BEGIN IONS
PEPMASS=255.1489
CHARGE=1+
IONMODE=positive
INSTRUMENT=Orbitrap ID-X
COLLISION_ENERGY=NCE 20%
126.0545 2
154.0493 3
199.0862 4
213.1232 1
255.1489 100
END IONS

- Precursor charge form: [M+H]+
- Neutral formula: C16H18N2O
- Assigned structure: c1(-c2cccc(C(=O)NC(C)(C)C)c2)ccncc1
